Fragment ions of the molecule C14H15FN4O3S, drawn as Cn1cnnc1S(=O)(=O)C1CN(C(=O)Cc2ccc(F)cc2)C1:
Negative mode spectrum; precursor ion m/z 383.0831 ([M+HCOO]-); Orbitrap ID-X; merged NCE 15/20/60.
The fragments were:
	44.9977 [999]
	55.0296 [58]
	57.9752 [61]
	83.0246 [35]
	146.0021 [78]
	201.0432 [30]
	337.0774 [29] = C14H14FN4O3S-
	383.0819 [28]
